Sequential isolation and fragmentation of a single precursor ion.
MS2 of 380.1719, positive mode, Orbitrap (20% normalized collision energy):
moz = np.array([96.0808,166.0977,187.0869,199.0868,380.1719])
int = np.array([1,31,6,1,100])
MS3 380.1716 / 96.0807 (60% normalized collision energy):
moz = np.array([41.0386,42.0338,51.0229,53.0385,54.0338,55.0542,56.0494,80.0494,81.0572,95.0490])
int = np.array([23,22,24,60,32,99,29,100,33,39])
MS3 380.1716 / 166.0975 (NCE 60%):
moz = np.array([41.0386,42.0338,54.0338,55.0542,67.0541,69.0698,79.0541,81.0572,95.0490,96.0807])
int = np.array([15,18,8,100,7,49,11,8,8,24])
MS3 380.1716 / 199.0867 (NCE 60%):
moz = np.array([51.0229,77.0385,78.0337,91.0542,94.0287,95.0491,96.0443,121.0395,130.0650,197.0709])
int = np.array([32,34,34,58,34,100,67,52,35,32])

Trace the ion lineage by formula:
C20H22N5O3+, minus C12H10N2O2 gives C8H12N3O+
C20H22N5O3+, minus C8H11N3O2 gives C12H11N2O+
adduct: [M+H]+
formula: C20H21N5O3
smiles: O=C(Cn1nc2n(c1=O)CCCCC2)Nc1cnccc1Oc1ccccc1
